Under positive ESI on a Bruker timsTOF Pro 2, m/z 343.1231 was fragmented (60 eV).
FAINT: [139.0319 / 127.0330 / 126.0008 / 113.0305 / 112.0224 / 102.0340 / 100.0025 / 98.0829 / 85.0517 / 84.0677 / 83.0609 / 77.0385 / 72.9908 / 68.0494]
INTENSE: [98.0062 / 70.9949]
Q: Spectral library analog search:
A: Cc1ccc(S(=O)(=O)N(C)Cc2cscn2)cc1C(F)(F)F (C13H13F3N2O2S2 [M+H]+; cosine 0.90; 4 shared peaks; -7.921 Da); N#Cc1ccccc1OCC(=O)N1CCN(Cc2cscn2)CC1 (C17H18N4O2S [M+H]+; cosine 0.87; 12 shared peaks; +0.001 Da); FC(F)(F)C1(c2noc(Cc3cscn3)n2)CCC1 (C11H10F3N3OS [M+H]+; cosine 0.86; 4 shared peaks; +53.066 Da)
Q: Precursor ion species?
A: [M+H]+
Q: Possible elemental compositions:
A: C17H18N4O2S (+2.3 ppm), C13H23FO7S (+2.8 ppm), C14H24F2O3S2 (+6.8 ppm), C7H19F4N6O3P (-10.0 ppm); 79 CHNOPSFCl formulas within 10 ppm
Q: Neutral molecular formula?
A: C17H18N4O2S
Q: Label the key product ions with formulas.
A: 102.0340 C7H4N+, 98.0062 C4H4NS+, 83.0609 C4H7N2+
Q: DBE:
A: 11
Q: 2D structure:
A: N#Cc1ccc(OCC(=O)N2CCN(Cc3cscn3)CC2)cc1
